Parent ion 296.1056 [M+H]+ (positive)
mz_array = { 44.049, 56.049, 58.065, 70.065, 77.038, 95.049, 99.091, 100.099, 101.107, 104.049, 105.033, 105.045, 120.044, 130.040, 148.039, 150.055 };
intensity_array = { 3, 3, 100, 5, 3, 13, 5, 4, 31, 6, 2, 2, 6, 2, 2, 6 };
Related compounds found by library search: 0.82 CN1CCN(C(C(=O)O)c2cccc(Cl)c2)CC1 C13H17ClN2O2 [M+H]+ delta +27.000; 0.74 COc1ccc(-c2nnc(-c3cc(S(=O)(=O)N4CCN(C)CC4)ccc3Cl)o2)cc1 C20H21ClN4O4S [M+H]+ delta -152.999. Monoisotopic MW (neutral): 295.0991. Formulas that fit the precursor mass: C13H17N3O3S (-2.5 ppm), C7H16F3N3O6 (-2.7 ppm), C11H11F2N7O (-3.4 ppm), C21H13NO (-4.7 ppm); 16 CHNOPSFCl formulas within 5 ppm. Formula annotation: C13H17N3O3S. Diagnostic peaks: 77.038 = phenyl. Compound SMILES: CN1CCN(S(=O)(=O)Cc2noc3ccccc23)CC1. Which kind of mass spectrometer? Orbitrap ID-X. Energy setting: NCE 60.
